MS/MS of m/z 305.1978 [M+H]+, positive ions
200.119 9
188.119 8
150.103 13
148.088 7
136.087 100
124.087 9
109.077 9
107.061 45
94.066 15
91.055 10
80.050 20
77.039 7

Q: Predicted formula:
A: C16H24N4O2
Q: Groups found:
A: amide, piperidine, pyrimidine
Q: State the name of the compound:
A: (2R,3S)-2-[1-(4,5-dimethylpyrimidin-2-yl)piperidin-4-yl]oxolane-3-carboxamide
Q: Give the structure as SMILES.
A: Cc1cnc(N2CCC(C3OCCC3C(N)=O)CC2)nc1C
Q: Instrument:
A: Bruker timsTOF Pro 2
Q: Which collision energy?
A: 60 eV
Q: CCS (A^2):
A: 170.3
